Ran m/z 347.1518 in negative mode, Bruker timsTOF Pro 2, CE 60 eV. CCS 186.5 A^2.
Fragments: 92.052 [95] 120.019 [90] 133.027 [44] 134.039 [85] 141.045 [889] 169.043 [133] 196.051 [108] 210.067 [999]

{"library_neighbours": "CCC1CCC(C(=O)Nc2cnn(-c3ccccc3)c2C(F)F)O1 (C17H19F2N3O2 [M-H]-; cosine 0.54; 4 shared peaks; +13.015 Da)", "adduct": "[M-H]-", "candidate_formulas": "C20H20N4O2 (+1.3 ppm), C13H17FN10O (+5.7 ppm), C17H26F2O3S (+5.8 ppm), C9H26ClFN8OS (-9.2 ppm); 61 CHNOPSFCl formulas within 10 ppm", "formula": "C20H20N4O2", "fragments": "210.067 C12H8N3O-, 196.051 C11H6N3O-, 141.045 C9H5N2-, 120.019 C5H2N3O-, 92.052 C6H6N-", "smiles": "O=C1c2cnn(-c3ccccc3)c2CN1CC(=O)N1C2C=CCC1CC2", "name": "5-(2-{8-azabicyclo[3.2.1]oct-2-en-8-yl}-2-oxoethyl)-1-phenyl-1H,4H,5H,6H-pyrrolo[3,4-c]pyrazol-4-one"}
